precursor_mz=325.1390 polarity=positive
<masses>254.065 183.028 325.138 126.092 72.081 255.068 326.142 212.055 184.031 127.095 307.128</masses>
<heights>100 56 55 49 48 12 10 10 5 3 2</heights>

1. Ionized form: [M+H]+
2. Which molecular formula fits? C16H21FN2O2S
3. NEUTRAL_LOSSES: C4H9N (pyrrolidine) to 254.065
4. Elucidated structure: c1c(C(=O)NCCC(=O)N2CCCC2)ccc(F)c1CSC
5. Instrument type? Bruker timsTOF Pro 2
6. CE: 20 eV
7. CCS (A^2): 182.7
